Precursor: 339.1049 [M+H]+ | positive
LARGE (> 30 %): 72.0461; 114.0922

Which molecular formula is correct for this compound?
C15H19ClN4OS
Unsaturation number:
8
Structure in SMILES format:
CN(C)C(=O)CCCSc1nnc(-c2cccc(Cl)c2)n1C
Instrument:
Bruker timsTOF Pro 2
CE:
60 eV
Collision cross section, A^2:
182.6
